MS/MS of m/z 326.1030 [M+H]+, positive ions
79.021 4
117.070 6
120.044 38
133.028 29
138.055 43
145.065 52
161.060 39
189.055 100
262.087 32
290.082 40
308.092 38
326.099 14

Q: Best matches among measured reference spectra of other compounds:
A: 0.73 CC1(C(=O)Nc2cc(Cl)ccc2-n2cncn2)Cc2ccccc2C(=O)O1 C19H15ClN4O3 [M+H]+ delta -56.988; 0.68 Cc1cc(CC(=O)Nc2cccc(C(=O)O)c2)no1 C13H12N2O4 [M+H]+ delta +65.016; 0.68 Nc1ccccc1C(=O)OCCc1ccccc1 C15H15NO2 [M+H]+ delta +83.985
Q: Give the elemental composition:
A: C18H15NO5
Q: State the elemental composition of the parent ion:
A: C18H16NO5+
Q: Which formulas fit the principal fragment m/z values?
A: 189.055 C11H9O3+, 145.065 C10H9O+, 138.055 C7H8NO2+
Q: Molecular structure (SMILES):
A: CC1(C(=O)Nc2ccccc2C(=O)O)Cc2ccccc2C(=O)O1
Q: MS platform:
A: Orbitrap ID-X
Q: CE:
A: NCE 20
